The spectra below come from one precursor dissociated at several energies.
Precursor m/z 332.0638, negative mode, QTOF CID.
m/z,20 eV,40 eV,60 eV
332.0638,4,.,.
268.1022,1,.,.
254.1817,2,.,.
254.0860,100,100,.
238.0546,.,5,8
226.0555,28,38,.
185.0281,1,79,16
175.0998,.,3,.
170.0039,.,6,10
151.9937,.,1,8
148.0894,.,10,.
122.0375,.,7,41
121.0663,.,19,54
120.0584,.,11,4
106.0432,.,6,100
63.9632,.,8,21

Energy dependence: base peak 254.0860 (C12H16NO3S-) at low CE -> 106.0432 (C7H6O-) at high CE.
Which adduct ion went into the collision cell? [M-H]-
Which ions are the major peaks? 254.0860 C12H16NO3S-; 226.0555 C10H12NO3S-; 185.0281 C8H9O3S-; 170.0039 C7H6O3S-; 121.0663 C8H9O-; 120.0584 C8H8O-; 106.0432 C7H6O-; 63.9632 O2S-
Which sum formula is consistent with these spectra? C13H19NO5S2
Predicted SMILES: COc1ccc(S(=O)(=O)NC2CS(=O)(=O)C2(C)C)c(C)c1
Identified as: N-[(3S)-2,2-dimethyl-1,1-dioxo-1lambda6-thietan-3-yl]-4-methoxy-2-methylbenzene-1-sulfonamide
